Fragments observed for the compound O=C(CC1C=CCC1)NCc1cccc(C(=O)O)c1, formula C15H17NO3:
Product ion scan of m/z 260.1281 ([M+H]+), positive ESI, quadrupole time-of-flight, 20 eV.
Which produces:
260.129=59 C15H18NO3+,
242.118=41 C15H16NO2+,
218.118=8 C13H16NO2+,
178.050=4 C9H8NO3+,
176.071=2 C10H10NO2+,
135.045=100 C8H7O2+,
119.050=7 C8H7O+,
83.086=26 C6H11+,
81.071=22 C6H9+
CCS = 162.9
